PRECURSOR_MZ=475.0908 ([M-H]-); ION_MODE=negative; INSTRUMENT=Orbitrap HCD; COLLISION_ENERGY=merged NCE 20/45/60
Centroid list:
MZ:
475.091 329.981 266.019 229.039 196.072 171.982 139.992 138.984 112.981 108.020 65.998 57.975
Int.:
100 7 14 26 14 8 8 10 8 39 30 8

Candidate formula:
C18H22F2N4O5S2
Main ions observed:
57.975 CNS-
Give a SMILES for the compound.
c1(SCc2cccc(F)c2F)nc(NS(=O)(=O)N2CCC2)cc(OC(C)C(O)CO)n1
